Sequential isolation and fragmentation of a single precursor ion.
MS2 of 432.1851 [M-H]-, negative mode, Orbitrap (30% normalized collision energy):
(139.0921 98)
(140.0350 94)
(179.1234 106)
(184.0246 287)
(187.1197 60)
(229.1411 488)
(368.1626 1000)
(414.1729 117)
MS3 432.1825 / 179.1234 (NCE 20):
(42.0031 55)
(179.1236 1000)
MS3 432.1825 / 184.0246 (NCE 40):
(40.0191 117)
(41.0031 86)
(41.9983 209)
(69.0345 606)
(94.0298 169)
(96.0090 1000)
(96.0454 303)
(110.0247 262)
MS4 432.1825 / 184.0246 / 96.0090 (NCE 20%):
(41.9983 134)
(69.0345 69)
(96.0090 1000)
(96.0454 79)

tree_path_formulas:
C15H26N7O8-, minus C8H20N6O3 gives C7H6NO5-, minus C3H4O3 gives C4H2NO2-
1. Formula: C15H27N7O8
2. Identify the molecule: Arg-gly-asp-ser
3. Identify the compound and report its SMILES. NC(N)=NCCCC(N)C(=O)NCC(=O)NC(CC(=O)O)C(=O)NC(CO)C(=O)O
